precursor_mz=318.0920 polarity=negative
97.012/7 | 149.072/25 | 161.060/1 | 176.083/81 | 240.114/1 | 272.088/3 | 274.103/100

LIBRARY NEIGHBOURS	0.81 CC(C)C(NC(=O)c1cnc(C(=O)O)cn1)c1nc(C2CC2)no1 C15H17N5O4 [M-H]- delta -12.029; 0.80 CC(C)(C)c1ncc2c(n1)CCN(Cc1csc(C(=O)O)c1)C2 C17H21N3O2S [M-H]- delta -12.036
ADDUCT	[M-H]-
FORMULA	C15H17N3O3S
PRECURSOR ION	C15H16N3O3S-
SMILES	COCc1ncc2c(n1)CCN(Cc1ccsc1C(=O)O)C2
INSTRUMENT	Bruker timsTOF Pro 2
COLLISION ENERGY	20 eV
CCS	181.2
